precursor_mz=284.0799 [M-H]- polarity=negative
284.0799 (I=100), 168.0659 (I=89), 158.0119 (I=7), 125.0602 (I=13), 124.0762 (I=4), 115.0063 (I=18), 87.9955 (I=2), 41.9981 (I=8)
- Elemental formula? C12H16ClN3O3
- Diagnostic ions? 41.9981 = cyanate
- Annotated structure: Cn1ncc(Cl)c1C(=O)NC1CCC(C(=O)O)CC1
- Instrument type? Orbitrap ID-X
- Which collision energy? 20% (normalized)
